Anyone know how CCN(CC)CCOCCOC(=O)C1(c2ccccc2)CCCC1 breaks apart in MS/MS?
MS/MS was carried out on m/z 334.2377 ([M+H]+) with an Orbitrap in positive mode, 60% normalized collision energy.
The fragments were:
44.0494:39 45.0334:2 67.0541:6 72.0806:58 73.0282:13 91.0540:35 100.1119:100 145.1012:17
